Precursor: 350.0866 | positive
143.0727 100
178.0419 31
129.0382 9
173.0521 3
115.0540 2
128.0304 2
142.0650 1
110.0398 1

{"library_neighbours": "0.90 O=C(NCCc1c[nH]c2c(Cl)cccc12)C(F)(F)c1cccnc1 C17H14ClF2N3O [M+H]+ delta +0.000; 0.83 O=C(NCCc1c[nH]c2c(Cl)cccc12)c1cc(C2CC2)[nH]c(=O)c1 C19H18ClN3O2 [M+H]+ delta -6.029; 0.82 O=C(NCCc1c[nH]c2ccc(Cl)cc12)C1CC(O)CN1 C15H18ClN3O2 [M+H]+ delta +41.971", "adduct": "[M+H]+", "formula": "C17H14ClF2N3O", "fragments": "178.0419 C10H9ClN+, 143.0727 C10H9N+, 129.0382 C6H5F2N+", "smiles": "c1(C(F)(F)C(=O)NCCc2c[nH]c3ccc(Cl)cc23)cccnc1", "instrument": "Orbitrap ID-X", "collision_energy": "NCE 60%"}
